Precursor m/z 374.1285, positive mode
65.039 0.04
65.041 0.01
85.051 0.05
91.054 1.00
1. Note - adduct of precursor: [M+H]+
2. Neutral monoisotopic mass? 373.1209
3. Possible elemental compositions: C16H27Cl2F2NS (+0.8 ppm), C17H19N5O3S (+1.0 ppm), C15H21F2N5S2 (+1.6 ppm), C11H25Cl2N7OS (-1.6 ppm), C15H18F3N5OS (+7.5 ppm); 103 CHNOPSFCl formulas within 10 ppm
4. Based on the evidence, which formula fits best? C17H19N5O3S
5. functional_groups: sulfonamide, benzene ring
6. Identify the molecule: 4-(benzyloxy)-N-[1-(1-methyl-1H-1,2,3,4-tetrazol-5-yl)ethyl]benzene-1-sulfonamide
7. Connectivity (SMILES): CC(NS(=O)(=O)c1ccc(OCc2ccccc2)cc1)c1nnnn1C
8. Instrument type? Bruker timsTOF Pro 2
9. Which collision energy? 60 eV
10. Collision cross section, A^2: 265.0
